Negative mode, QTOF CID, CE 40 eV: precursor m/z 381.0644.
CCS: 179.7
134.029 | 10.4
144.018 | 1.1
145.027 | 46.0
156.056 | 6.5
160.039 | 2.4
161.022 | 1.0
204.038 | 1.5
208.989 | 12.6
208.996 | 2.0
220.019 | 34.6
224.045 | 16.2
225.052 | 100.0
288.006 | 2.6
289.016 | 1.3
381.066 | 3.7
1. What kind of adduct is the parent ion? [M-H]-
2. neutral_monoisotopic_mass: 382.0711
3. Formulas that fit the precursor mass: C16H13F3N4O2S (+1.4 ppm), C14H16ClN6O3P (+1.8 ppm), C14H19FO9S (-4.5 ppm); 192 CHNOPSFCl formulas within 10 ppm
4. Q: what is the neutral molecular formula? C16H13F3N4O2S
5. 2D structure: O=S(=O)(Nc1ccn(Cc2ccccn2)n1)c1ccccc1C(F)(F)F
6. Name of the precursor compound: N-{1-[(pyridin-2-yl)methyl]-1H-pyrazol-3-yl}-2-(trifluoromethyl)benzene-1-sulfonamide
